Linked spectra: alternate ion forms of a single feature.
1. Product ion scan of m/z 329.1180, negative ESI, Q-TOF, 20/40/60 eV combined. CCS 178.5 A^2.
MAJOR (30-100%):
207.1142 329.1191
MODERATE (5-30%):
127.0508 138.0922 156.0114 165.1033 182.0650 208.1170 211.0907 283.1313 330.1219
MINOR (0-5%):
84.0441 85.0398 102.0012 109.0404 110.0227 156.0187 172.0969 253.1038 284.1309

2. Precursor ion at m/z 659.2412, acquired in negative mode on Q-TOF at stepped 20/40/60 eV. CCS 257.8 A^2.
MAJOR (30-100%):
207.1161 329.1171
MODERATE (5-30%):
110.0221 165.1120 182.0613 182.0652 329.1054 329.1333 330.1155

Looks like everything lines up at 330.1253 from 329.1180 as [M-H]-; 330.1242 from 659.2412 as [2M-H]- neutral.
1. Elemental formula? C14H22N2O5S
2. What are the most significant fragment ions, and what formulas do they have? from the [2M-H]- precursor, 329.1171 C14H21N2O5S-; 182.0652 C9H12NOS-
3. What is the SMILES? CC(=O)N1CSCC1C(=O)N1CCC(COC)(C(=O)O)CC1
